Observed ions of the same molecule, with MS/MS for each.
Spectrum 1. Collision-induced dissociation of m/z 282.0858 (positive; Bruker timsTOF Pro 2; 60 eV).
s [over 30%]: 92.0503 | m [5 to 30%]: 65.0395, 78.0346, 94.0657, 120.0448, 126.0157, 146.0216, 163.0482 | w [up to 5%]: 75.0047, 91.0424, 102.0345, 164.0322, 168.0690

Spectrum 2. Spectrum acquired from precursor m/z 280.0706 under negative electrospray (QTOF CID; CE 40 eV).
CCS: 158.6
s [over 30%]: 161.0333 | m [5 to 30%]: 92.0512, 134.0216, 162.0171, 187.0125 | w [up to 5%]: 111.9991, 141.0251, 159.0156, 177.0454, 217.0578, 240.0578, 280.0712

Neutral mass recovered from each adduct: 281.0785 from 282.0858 as [M+H]+, 281.0779 from 280.0706 as [M-H]-.
Question: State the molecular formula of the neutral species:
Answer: C13H10F3N3O
Question: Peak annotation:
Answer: from the [M+H]+ precursor, 163.0482 C6H6F3N2+, 146.0216 C6H3F3N+, 120.0448 C7H6NO+
Question: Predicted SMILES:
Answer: Cc1ncccc1C(=O)Nc1cc(C(F)(F)F)ccn1
